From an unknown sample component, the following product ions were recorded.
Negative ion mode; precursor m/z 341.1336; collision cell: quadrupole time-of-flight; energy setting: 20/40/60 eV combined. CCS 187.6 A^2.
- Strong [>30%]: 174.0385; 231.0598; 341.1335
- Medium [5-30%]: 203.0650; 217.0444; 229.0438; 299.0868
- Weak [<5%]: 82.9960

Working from [M-H]-: M = 341.1336 + 1.0073 = 342.1409 Da.
Elemental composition C19H22N2O2S (+2.0 ppm, RDBE 10), picked from 66 formulas within 10 ppm.
Product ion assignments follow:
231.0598 C12H11N2OS-, loss of C7H10O
229.0438 C12H9N2OS-, loss of C7H12O
217.0444 C11H9N2OS-, loss of C8H12O
203.0650 C11H11N2S-, loss of C8H10O2
174.0385 C10H8NS-, loss of C9H13NO2
Answer: N-(2,2-dicyclopropyl-2-hydroxyethyl)-2-methyl-6-(thiophen-2-yl)pyridine-3-carboxamide; C19H22N2O2S; c1(C)nc(-c2cccs2)ccc1C(=O)NCC(O)(C1CC1)C1CC1
